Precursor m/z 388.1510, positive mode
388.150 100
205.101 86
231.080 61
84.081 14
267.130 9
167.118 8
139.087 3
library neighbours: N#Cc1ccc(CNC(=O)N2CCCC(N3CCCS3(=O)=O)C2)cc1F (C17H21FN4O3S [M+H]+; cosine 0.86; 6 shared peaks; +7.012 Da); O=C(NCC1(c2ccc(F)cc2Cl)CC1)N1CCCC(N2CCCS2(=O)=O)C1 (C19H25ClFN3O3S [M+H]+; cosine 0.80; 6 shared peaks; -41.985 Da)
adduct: [M+H]+
formula: C17H23F2N3O3S
precursor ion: C17H24F2N3O3S+
smiles: C1CC(N2CCCS2(=O)=O)CN(C(=O)NCCc2cc(F)ccc2F)C1
instrument: Bruker timsTOF Pro 2
collision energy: 20 eV
ccs: 248.3
